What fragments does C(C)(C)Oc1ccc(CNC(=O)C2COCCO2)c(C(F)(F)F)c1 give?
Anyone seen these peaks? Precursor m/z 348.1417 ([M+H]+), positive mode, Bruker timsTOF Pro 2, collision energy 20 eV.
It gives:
[87.0442,5] (C4H7O2+); [144.0660,24] (C6H10NO3+); [175.0371,100] (C8H6F3O+); [194.0981,7] (C11H13FNO+); [217.0841,40] (C11H12F3O+); [328.1365,5] (C16H20F2NO4+); [348.1416,6] (C16H21F3NO4+)
Ion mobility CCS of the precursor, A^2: 180.8
